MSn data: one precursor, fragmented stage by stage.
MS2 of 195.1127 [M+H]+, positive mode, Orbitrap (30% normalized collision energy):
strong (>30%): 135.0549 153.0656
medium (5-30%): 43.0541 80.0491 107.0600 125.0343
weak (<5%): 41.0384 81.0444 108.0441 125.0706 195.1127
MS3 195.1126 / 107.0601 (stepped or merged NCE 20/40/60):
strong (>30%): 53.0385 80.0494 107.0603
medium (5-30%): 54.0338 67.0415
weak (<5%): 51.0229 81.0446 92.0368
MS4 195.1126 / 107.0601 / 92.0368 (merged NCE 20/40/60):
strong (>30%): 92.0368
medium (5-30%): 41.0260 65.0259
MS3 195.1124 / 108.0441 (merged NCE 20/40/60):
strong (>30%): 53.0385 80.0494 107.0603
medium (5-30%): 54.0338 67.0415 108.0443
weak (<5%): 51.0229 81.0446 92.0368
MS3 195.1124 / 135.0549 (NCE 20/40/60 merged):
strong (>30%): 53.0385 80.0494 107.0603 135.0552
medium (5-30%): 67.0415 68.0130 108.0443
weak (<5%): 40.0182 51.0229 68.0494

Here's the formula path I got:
C10H15N2O2+, minus C4H8O2 gives C6H7N2+, minus CH3 gives C5H4N2+
C10H15N2O2+, minus C3H8O gives C7H7N2O+
1. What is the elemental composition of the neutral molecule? C10H14N2O2
2. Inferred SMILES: CC(C)n1ncc(C(=O)O)c1C1CC1
